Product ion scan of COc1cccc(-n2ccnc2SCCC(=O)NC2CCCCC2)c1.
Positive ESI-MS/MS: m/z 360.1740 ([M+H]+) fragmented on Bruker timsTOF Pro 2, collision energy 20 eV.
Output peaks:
360.1749 41 C19H26N3O2S+
261.0705 12 C13H13N2O2S+
207.0597 100 C10H11N2OS+
154.1233 9 C9H16NO+
CCS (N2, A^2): 195.1
